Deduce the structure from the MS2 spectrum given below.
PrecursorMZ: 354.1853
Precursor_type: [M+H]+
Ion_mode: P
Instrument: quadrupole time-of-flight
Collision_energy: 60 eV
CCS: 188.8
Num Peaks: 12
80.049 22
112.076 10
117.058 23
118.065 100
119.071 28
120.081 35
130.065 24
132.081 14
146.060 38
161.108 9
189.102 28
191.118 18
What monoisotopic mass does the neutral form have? 353.1773. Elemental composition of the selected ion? C17H28N3O3S+. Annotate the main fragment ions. 146.060 C9H8NO+; 120.081 C8H10N+; 118.065 C8H8N+. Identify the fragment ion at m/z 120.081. C8H10N+. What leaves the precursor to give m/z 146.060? C8H20N2O2S. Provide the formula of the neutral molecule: C17H27N3O3S. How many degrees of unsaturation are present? 6. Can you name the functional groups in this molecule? lactam; sulfonamide; pyridine. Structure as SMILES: CCN1C(=O)CC(CNS(=O)(=O)CC(C)(C)C)C1c1cccnc1.
